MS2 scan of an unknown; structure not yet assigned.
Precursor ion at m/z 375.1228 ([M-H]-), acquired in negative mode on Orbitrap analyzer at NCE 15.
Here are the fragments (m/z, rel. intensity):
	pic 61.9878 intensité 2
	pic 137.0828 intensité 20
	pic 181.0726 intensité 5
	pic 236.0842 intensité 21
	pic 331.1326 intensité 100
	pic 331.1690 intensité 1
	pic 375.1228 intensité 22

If [M-H]- is correct, the neutral compound is 375.1228 + 1.0073 = 376.1301 Da.
64 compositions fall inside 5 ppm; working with C18H21ClN4O3 (-0.4 ppm; RDBE 10).
MS2 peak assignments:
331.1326 C17H20ClN4O-, loss of carbon dioxide (CO2)
236.0842 C13H15ClNO-, loss of C5H5N3O2
181.0726 C7H9N4O2-, loss of C11H11ClO
137.0828 C6H9N4-, loss of C12H11ClO3
Pieces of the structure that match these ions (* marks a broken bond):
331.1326 *C1Cn2c(C)nnc2CN1C(=O)CC(C)Cc1ccc(Cl)cc1
181.0726 *N1Cc2nnc(C)n2CC1C(=O)O
137.0828 *C1Cn2c(C)nnc2CN1*
Our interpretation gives 7-[4-(4-chlorophenyl)-3-methylbutanoyl]-3-methyl-5H,6H,7H,8H-[1,2,4]triazolo[4,3-a]pyrazine-6-carboxylic acid (C18H21ClN4O3): Cc1nnc2n1CC(C(=O)O)N(C(=O)CC(C)Cc1ccc(Cl)cc1)C2
